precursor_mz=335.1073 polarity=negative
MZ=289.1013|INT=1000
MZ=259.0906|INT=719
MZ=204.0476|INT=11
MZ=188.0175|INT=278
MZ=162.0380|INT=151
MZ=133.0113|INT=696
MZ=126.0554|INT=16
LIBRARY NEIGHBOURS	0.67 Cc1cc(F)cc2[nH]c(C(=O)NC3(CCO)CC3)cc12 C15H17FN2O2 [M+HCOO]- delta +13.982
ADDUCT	[M+HCOO]-
NEUTRAL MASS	290.1089
CANDIDATE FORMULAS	C9H17F3N2O5 (+0.5 ppm), C15H18N2O2S (+0.7 ppm), C10H21F3N2S2 (-2.5 ppm), C12H22ClF3S (+2.8 ppm); 38 CHNOPSFCl formulas within 10 ppm
FORMULA	C15H18N2O2S
FRAGMENTS	289.1013 C15H17N2O2S-, 259.0906 C14H15N2OS-, 188.0175 C10H6NOS-, 162.0380 C9H8NS-, 133.0113 C8H5S-
SMILES	O=C(NCc1cc2ccccc2s1)NC1(CCO)CC1
INSTRUMENT	Bruker timsTOF Pro 2
COLLISION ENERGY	20/40/60 eV combined
CCS	182.7
